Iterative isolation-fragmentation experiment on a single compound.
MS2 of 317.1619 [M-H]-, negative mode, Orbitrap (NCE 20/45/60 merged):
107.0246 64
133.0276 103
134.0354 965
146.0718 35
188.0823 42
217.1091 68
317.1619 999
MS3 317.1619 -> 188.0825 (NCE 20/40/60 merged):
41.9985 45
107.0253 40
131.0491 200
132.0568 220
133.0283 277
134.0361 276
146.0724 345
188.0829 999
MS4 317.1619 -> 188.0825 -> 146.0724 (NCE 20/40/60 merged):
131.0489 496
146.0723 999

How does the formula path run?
C16H21N4O3- -(C6H11NO2)-> C10H10N3O- -(C2H2O)-> C8H8N3-
1. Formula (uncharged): C16H22N4O3
2. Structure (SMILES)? CCCOCC(=O)N1CCC(n2c(=O)[nH]c3cccnc32)CC1
